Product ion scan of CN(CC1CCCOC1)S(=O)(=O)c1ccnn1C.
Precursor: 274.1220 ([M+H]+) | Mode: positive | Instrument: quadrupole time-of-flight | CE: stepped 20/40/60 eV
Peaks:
Ion m/z, abundance
79.055, 119
81.071, 257
83.061, 116
97.040, 259
99.081, 86
128.108, 184
129.115, 96
145.007, 999
176.050, 318
188.049, 871
192.070, 248
274.123, 751
